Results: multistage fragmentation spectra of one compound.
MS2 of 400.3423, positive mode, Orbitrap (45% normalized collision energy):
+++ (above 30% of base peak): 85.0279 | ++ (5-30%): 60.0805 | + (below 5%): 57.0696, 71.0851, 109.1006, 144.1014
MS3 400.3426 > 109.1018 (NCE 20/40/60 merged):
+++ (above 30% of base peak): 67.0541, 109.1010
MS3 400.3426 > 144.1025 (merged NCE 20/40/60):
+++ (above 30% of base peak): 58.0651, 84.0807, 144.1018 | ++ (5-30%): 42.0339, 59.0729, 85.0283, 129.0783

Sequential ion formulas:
C23H46NO4+ -(C15H33NO4)-> C8H13+
C23H46NO4+ -(C16H32O2)-> C7H14NO2+
1. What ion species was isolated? [M]+
2. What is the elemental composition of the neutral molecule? C23H46NO4+
3. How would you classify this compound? Lipids and lipid-like molecules > Fatty Acyls > Fatty acid esters
4. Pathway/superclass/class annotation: Fatty acids / Fatty esters
5. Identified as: Palmitoylcarnitine
6. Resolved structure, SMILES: CCCCCCCCCCCCCCCC(=O)OC(CC(=O)O)C[N+](C)(C)C
